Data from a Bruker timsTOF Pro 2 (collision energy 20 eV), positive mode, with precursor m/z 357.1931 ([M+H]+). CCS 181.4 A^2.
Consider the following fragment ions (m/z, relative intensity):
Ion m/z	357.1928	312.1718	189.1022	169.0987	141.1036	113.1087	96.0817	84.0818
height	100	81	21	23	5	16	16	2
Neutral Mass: 356.1848
Precursor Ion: C19H25N4O3+
Fragments: 312.1718 C18H22N3O2+; 189.1022 C11H13N2O+; 96.0817 C6H10N+
Neutral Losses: CH3NO (formamide (or NH3 + CO)) to 312.1718
Formula: C19H24N4O3
Smiles: COc1cccc(C2(c3noc(CN4CCCCC(N)C4=O)n3)CC2)c1
